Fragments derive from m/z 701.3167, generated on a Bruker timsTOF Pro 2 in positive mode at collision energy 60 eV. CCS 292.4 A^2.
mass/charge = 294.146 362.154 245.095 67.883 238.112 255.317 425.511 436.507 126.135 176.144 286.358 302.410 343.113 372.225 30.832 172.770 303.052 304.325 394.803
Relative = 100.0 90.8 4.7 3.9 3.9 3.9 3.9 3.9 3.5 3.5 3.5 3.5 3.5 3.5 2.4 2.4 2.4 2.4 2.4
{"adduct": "[2M+Na]+", "formula": "C18H23F2NO3", "fragments": "176.144 C12H18N+", "smiles": "COc1cccc(C2(C(=O)N3CCC(OC(F)F)C3)CCCC2)c1"}
